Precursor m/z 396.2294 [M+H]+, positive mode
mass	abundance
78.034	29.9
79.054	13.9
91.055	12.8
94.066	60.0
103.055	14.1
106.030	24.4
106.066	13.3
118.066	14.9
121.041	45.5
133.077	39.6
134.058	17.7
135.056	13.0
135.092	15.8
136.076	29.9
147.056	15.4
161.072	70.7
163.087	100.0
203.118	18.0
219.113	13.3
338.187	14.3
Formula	C23H29N3O3
Precursor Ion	C23H30N3O3+
Fragments	163.087 C9H11N2O+; 161.072 C9H9N2O+; 94.066 C6H8N+
Rdbe	11
Smiles	CC1CN(c2ccc(C(=O)N3CC(C)OC(c4ccccc4)C3)cn2)CC(C)O1
Instrument	Bruker timsTOF Pro 2
Collision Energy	60 eV
Ccs	208.8
